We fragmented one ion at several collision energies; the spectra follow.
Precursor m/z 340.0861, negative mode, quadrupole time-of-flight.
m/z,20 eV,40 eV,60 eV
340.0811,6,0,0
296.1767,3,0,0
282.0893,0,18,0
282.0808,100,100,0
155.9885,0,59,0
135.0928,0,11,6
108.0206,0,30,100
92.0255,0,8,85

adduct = [M-H]-
formula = C15H19NO6S
smiles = O=C(O)COc1ccc(S(=O)(=O)N2CCOCC3(CC3)C2)cc1
